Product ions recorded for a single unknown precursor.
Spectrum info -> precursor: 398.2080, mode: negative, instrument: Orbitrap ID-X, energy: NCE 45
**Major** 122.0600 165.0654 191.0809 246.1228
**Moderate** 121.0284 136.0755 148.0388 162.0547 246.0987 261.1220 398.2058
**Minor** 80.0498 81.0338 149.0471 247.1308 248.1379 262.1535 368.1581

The [M-H]- assignment implies a neutral mass of 398.2080 + 1.0073 = 399.2153 Da.
Considering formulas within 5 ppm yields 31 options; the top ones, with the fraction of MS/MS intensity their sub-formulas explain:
C17H30ClN7O2 +0.8 ppm, 100%
C16H30N7O3P +1.3 ppm, 100%
C22H29N3O4 -1.3 ppm, 100%
C15H26FN9O3 +2.5 ppm, 99%
Fragment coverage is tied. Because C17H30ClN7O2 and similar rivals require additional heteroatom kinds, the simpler C22H29N3O4 is chosen (-1.3 ppm; RDBE 10).
Can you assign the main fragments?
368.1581 C20H22N3O4-, loss of C2H6
261.1220 C14H17N2O3-, loss of C8H11NO
246.1228 C13H16N3O2-, loss of C9H12O2
246.0987 C13H14N2O3-, loss of C9H14NO
191.0809 C10H11N2O2-, loss of C12H17NO2
165.0654 C8H9N2O2-, loss of C14H19NO2
162.0547 C9H8NO2-, loss of C13H20N2O2
136.0755 C8H10NO-, loss of C14H18N2O3
122.0600 C7H8NO-, loss of C15H20N2O3
Substructures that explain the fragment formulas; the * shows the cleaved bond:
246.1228 *N1CCC(NC(=O)c2c(C)cc(C)[nH]c2=O)CC1
165.0654 *NC(=O)c1c(C)cc(C)[nH]c1=O
162.0547 *N(*)Cc1ccc(OC)c(OC)c1
122.0600 *c1c(C)cc(C)[nH]c1=O
The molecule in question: EiM08-38956 (C22H29N3O4), SMILES COc1ccc(CN2CCC(NC(=O)c3c(C)cc(C)[nH]c3=O)CC2)cc1OC.
Heads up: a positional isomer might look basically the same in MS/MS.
